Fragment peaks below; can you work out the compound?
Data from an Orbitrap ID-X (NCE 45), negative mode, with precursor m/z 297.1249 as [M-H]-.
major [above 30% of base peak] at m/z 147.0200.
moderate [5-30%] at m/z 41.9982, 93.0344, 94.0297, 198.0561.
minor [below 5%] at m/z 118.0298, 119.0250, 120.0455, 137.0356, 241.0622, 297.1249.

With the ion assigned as [M-H]-, the free molecule has mass 297.1249 + 1.0073 = 298.1322.
5 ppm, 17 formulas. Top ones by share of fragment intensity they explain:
C8H20FN6O3P +1.1 ppm, 21%
C17H18N2O3 +1.5 ppm, 100%
C14H19FN2O4 -2.4 ppm, 94%
C12H19ClN6O +4.3 ppm, 23%
C11H19N6O2P +4.9 ppm, 98%
Fragment-based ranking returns C17H18N2O3; error = +1.5 ppm, RDBE = 10.
Fragment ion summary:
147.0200 C7H3N2O2-, loss of C10H14O
94.0297 C5H4NO-, loss of C12H13NO2
93.0344 C6H5O-, loss of C11H12N2O2
41.9982 CNO-, loss of C16H17NO2; cyanate
Substructure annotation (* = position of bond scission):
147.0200 *C(*)NC(=O)c1cc[nH]c(=O)c1
94.0297 *c1cc[nH]c(=O)c1
93.0344 *Oc1ccccc1*
Taken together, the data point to CC1(C)CC(NC(=O)c2cc[nH]c(=O)c2)c2ccccc2O1 (C17H18N2O3).
